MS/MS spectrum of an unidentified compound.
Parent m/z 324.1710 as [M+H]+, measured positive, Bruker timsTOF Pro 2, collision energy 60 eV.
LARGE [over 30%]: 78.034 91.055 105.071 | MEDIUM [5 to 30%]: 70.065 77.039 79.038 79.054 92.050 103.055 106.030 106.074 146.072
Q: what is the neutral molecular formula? C19H21N3O2. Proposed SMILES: O=C(NC1CCN(C(=O)CCc2ccccc2)C1)c1ccccn1. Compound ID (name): N-[1-(3-phenylpropanoyl)pyrrolidin-3-yl]pyridine-2-carboxamide.
